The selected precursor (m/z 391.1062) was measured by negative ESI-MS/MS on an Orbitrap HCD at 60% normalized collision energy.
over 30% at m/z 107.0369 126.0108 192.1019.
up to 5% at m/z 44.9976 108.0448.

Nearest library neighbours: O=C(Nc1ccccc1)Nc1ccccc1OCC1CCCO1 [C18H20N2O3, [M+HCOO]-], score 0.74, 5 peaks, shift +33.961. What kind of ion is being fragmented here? [M+HCOO]-. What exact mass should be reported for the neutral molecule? 346.1084. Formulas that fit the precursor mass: C8H17ClF2N8O3 (-0.1 ppm), C18H19ClN2O3 (-1.2 ppm), C13H22ClF3N2OS (-3.9 ppm); 42 CHNOPSFCl formulas within 5 ppm. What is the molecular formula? C18H19ClN2O3. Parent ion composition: C19H20ClN2O5-. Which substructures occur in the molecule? urea; benzene ring; aryl chloride. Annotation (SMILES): O=C(Nc1ccc(Cl)cc1)Nc1cccc(OCC2CCCO2)c1.
